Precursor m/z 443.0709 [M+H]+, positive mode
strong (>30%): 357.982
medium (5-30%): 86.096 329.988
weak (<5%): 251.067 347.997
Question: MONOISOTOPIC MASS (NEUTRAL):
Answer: 442.0641
Question: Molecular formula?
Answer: C20H19BrN4O3
Question: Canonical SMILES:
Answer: O=C(Cn1cc(-c2nc(-c3cccc(Br)c3)no2)ccc1=O)NC1CCCC1
Question: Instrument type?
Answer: Orbitrap ID-X
Question: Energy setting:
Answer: 20% (normalized)
